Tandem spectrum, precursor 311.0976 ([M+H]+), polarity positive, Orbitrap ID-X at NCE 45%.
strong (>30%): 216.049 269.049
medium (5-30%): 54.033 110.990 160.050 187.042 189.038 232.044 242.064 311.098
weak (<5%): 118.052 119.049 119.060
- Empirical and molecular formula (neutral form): C11H9F3N8
- Suggested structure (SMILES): FC(F)(F)c1nnc2ccc(N3CC(n4nccn4)C3)nn12
